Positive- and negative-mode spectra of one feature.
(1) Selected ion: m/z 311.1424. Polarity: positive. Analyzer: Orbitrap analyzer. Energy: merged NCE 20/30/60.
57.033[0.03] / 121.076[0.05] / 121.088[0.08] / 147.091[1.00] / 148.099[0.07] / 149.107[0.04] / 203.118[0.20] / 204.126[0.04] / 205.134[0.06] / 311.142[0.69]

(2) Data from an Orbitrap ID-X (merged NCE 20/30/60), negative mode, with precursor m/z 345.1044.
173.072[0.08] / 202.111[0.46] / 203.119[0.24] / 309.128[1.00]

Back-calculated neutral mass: 310.1351 from 311.1424 as [M+H]+; 310.1350 from 345.1044 as [M+Cl]-.
- Neutral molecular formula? C15H22N2O3S
- Exercise: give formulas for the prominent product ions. from the [M+H]+ precursor, 205.134 C12H17N2O+, 203.118 C12H15N2O+, 148.099 C9H12N2+, 147.091 C9H11N2+, 121.088 C8H11N+
- SMILES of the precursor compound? CC(C)S(=O)(=O)Nc1ccc2c(c1)CCCN2C(=O)CC
